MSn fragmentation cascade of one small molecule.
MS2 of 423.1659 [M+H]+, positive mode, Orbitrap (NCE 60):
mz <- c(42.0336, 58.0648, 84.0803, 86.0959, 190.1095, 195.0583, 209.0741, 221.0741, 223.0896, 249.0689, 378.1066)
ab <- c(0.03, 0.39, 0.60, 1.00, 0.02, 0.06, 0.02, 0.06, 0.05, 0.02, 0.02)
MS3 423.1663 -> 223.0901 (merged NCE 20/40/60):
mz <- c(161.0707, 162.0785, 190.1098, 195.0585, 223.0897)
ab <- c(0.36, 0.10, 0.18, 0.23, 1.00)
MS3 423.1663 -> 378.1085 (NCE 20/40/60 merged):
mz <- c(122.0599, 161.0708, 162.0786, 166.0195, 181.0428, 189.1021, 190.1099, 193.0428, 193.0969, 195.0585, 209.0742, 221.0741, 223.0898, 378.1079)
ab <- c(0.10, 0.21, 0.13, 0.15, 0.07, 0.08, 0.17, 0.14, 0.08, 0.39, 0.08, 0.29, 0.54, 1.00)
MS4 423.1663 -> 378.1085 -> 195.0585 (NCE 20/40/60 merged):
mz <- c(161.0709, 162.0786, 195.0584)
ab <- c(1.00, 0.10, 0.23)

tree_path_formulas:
C20H25F2N4O2S+ -(C9H10F2N2O)-> C11H15N2OS+
C20H25F2N4O2S+ -(C2H7N)-> C18H18F2N3O2S+ -(C9H7F2NO)-> C9H11N2OS+
Q: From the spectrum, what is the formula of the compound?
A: C20H24F2N4O2S
Q: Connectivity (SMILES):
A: CN(C)CCCn1c2c(c(SCC(=O)Nc3ccc(F)cc3F)nc1=O)CCC2
